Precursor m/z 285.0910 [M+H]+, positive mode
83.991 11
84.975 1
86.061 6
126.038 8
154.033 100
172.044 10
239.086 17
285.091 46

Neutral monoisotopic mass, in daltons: 284.0831. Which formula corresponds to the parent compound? C12H16N2O4S. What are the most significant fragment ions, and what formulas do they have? 239.086 C11H15N2O2S+; 154.033 C7H8NOS+; 83.991 C3H2NS+. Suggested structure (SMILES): CC(C)c1nc(C(=O)N2CCOC(C(=O)O)C2)cs1. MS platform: Bruker timsTOF Pro 2. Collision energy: stepped 20/40/60 eV. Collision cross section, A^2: 160.1.
